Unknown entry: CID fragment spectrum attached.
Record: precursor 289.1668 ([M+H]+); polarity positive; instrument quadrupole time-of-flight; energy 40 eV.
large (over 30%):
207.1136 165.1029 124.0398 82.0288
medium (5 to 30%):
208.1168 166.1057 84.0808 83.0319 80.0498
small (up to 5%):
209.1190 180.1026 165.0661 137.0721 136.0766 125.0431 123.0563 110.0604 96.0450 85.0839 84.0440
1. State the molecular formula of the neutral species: C15H20N4O2
2. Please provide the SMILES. Cc1cnn(CC2CCCN2C(=O)c2c(C)noc2C)c1
